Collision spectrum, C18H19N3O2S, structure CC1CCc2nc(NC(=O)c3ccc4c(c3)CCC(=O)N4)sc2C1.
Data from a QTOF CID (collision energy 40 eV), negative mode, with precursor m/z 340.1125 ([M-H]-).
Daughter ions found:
+++, 30-100%: 146.061, 166.058, 171.056, 214.063, 226.124, 270.097, 298.066, 340.114
